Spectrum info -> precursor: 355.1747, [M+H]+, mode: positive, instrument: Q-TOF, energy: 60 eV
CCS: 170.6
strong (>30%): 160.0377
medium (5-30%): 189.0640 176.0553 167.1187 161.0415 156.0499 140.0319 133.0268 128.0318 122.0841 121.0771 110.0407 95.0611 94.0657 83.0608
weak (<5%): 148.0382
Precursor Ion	C17H22F3N4O+
Formula	C17H21F3N4O
Smiles	Cn1nccc1C1OCCCC1CNCc1ccnc(C(F)(F)F)c1
